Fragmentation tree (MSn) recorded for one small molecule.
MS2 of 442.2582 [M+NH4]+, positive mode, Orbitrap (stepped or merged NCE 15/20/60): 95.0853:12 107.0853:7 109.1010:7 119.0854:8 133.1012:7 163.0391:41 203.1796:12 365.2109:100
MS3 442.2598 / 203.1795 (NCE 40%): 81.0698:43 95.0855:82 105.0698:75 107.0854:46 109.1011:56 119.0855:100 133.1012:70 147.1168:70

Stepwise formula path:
C26H36NO5+, minus C11H13NO5 gives C15H23+
Suggest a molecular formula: C26H32O5. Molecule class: Phenylpropanoids and polyketides > Coumarins and derivatives. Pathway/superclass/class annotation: Shikimates and Phenylpropanoids > Coumarins. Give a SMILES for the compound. C=C1CCC2C(C)(C)C(OC(C)=O)CCC2(C)C1COc1ccc2ccc(=O)oc2c1. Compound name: Coumarin, 7-((decahydro-6-hydroxy-5,5,8a-trimethyl-2-methylene-1-naphthyl)methoxy)-, acetate.
